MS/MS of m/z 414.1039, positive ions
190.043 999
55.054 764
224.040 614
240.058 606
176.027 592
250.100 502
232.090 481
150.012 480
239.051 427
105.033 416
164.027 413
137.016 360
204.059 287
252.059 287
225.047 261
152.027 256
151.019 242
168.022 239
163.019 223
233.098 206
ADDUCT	[M+H]+
FORMULA	C19H19N5O2S2
FRAGMENTS	55.054 C4H7+
SMILES	O=S(=O)(c1ccccc1)c1nnn2c1nc(N1CCCCCC1)c1sccc12
INSTRUMENT	Orbitrap ID-X
COLLISION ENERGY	60% (normalized)
